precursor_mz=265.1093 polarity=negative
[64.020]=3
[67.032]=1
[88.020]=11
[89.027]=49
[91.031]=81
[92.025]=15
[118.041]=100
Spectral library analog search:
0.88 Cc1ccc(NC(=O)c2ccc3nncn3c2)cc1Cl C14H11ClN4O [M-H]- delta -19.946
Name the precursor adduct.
[M-H]-
Formula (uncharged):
C15H14N4O
Formula, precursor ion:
C15H13N4O-
Substructures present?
amide, benzene ring, pyridine
Any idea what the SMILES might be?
Cc1ccc(NC(=O)c2ccc3nncn3c2)c(C)c1
Name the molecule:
N-(2,4-dimethylphenyl)-[1,2,4]triazolo[4,3-a]pyridine-6-carboxamide
Instrument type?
Bruker timsTOF Pro 2
Collision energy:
60 eV
Collision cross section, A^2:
165.4
